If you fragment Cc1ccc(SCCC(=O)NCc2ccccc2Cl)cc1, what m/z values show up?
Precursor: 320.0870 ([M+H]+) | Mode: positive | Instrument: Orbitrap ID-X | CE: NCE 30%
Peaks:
+++ [above 30% of base peak]: 125.0151 [C7H6Cl+] 137.0419 [C8H9S+] 142.0417 [C7H9ClN+] 151.0575 [C9H11S+] 179.0525 [C10H11OS+]
++ [5-30%]: 123.0262 [C7H7S+]
+ [below 5%]: 196.0524 [C10H11ClNO+] 228.0245 [C10H11ClNOS+]
